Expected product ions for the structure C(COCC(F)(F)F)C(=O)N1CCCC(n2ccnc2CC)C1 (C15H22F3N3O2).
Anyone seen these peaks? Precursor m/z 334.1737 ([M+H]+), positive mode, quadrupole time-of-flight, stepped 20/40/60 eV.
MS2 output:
# MAJOR (above 30% of base peak)
84.0812 [C5H10N+], 334.1745 [C15H23F3N3O2+], 238.1055 [C10H15F3NO2+]
# MODERATE (5-30%)
138.0924, 113.0218 [C3H4F3O+]
